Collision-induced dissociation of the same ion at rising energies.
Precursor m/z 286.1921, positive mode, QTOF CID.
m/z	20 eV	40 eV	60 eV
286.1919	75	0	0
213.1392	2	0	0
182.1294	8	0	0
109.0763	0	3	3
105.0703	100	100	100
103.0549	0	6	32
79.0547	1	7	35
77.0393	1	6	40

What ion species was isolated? [M+H]+. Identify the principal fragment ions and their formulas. 105.0703 C8H9+, 103.0549 C8H7+, 79.0547 C6H7+, 77.0393 C6H5+. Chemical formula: C17H23N3O. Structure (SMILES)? C(Cc1c(C)nn(Cc2ccc(C)cc2)c1C)C(=O)NC.
